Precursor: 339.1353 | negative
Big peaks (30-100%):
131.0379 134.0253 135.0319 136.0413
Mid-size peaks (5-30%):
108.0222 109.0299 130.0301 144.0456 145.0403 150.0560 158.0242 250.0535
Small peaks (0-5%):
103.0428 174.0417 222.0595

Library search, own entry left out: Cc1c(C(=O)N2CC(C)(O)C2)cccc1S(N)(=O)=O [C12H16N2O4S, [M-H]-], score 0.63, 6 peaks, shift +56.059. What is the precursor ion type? [M-H]-. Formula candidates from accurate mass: C19H20N2O4 (+0.8 ppm), C16H24ClF3O2 (+2.6 ppm), C15H24F3O3P (+3.1 ppm), C19H23ClF2O (+6.0 ppm); 64 CHNOPSFCl formulas within 10 ppm. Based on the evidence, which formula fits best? C19H20N2O4. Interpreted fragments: 158.0242 C9H4NO2-; 131.0379 C8H5NO-; 130.0301 C8H4NO-. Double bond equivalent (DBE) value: 11. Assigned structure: O(C)c1c(CNC(=O)c2c[nH]c3ccc(OC)cc23)cccc1OC. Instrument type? Bruker timsTOF Pro 2. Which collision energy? 60 eV. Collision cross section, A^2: 188.7.
